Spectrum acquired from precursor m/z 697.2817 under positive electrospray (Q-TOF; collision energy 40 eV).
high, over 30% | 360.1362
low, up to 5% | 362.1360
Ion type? [2M+Na]+. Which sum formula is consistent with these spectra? C16H23N3O3S.
